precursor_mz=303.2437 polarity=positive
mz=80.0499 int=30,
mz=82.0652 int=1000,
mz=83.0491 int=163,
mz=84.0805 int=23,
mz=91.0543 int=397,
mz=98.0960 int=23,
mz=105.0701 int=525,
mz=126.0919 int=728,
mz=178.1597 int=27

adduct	[M+H]+
formula	C19H30N2O
diagnostic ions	91.0543 = benzyl/tropylium; 84.0805 = tetrahydropyridinium (piperidine type)
smiles	CC(C)(C)C(Cc1ccccc1)NC(=O)CC1CCNCC1
instrument	Bruker timsTOF Pro 2
collision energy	40 eV
ccs	174.9
